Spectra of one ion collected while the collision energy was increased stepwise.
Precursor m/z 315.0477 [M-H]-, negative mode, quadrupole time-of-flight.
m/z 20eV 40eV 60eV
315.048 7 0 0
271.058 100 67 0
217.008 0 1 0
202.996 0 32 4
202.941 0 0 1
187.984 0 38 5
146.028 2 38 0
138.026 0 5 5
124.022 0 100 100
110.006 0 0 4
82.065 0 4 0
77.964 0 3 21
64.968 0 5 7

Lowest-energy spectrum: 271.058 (C11H15N2O2S2-) on top. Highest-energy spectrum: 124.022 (C6H6NS-) on top.
fragments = 271.058 C11H15N2O2S2-, 202.996 C6H7N2O2S2-, 187.984 C6H6NO2S2-, 146.028 C5H8NO2S-, 124.022 C6H6NS-, 77.964 NO2S-
formula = C12H16N2O4S2
smiles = O=C(O)C1CCCN(S(=O)(=O)c2cnc(C3CC3)s2)C1
